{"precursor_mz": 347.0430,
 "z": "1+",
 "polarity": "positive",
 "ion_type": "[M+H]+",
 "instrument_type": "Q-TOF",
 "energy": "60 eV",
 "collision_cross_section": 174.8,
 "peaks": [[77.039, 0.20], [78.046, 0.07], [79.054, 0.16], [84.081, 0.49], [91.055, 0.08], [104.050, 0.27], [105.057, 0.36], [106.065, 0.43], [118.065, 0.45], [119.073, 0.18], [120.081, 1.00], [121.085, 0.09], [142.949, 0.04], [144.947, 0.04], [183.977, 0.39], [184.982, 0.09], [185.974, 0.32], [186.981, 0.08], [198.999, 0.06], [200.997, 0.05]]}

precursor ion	C13H20BrN2O2S+
fragments	198.999 C8H10BrN+, 183.977 C7H7BrN+, 120.081 C8H10N+, 118.065 C8H8N+, 84.081 C5H10N+, 77.039 C6H5+
formula	C13H19BrN2O2S
smiles	CN(C)c1ccc(Br)c(S(=O)(=O)N2CCCCC2)c1
